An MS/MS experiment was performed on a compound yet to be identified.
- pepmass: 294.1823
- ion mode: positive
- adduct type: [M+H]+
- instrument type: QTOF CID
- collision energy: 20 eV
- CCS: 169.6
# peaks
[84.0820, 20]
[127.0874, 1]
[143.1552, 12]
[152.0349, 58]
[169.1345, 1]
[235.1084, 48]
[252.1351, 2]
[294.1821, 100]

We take [M+H]+, so the intact neutral weighs 294.1823 - 1.0073 = 293.1750 Da.
Accurate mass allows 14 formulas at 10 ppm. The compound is C15H23N3O3 (+3.7 ppm, 6 rings plus double bonds).
Explaining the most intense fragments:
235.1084 C12H15N2O3+, loss of C3H9N
152.0349 C7H6NO3+, loss of C8H18N2
143.1552 C8H19N2+, loss of C7H5NO3
84.0820 C5H10N+, loss of C10H14N2O3; tetrahydropyridinium (piperidine type)
Substructures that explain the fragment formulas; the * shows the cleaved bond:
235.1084 *C1CCCN(C(=O)c2c[nH]c(=O)cc2OC)C1
152.0349 *C(=O)c1c[nH]c(=O)cc1OC
143.1552 *N1CCCC(NC(C)C)C1
Spectrum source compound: COc1cc(=O)[nH]cc1C(=O)N1CCCC(NC(C)C)C1, C15H23N3O3.
